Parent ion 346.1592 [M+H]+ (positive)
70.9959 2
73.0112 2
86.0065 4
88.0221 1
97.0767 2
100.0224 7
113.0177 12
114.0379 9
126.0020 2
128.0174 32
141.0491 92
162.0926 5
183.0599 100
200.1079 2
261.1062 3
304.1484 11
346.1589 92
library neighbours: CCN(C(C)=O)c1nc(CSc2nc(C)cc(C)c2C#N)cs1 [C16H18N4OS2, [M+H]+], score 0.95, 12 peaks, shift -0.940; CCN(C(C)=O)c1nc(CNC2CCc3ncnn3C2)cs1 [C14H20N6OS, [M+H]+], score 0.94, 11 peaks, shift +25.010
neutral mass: 345.1511
formula: C18H23N3O2S
fragments: 304.1484 C16H22N3OS+, 183.0599 C8H11N2OS+, 141.0491 C6H9N2S+, 113.0177 C4H5N2S+, 100.0224 C4H6NS+
smiles: CCN(C(C)=O)c1nc(CN2CCOc3ccc(C)cc3C2)cs1
name: N-ethyl-N-{4-[(7-methyl-2,3,4,5-tetrahydro-1,4-benzoxazepin-4-yl)methyl]-1,3-thiazol-2-yl}acetamide
instrument: Bruker timsTOF Pro 2
collision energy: 20/40/60 eV combined
ccs: 180.1
